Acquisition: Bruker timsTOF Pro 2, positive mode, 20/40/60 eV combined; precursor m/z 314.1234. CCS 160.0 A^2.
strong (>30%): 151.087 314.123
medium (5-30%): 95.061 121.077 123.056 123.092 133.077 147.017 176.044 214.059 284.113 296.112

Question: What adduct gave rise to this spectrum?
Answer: [M+H]+
Question: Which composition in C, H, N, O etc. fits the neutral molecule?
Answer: C13H14F3N5O
Question: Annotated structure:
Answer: Cn1ccnc1C1OCCC1Nc1nccc(C(F)(F)F)n1
Question: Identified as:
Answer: N-[(2S,3S)-2-(1-methyl-1H-imidazol-2-yl)oxolan-3-yl]-4-(trifluoromethyl)pyrimidin-2-amine
